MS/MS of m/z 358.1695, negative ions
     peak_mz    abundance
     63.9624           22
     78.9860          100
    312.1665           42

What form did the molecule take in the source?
[M+HCOO]-
What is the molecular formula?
C16H27NO3S
Fragment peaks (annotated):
312.1665 C16H26NO3S-, 78.9860 CH3O2S-, 63.9624 O2S-
Resolved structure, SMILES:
CS(=O)(=O)C1CCCC(NC(=O)CC2CC3CCC2C3)C1
MS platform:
Bruker timsTOF Pro 2
Collision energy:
40 eV
Collision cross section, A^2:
185.8
